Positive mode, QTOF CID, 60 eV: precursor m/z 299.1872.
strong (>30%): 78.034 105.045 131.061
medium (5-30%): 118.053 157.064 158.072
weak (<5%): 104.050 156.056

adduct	[M+H]+
formula	C17H22N4O
smiles	c1ccc(-n2nccc2CNC2CCOC3(CCC3)C2)nc1
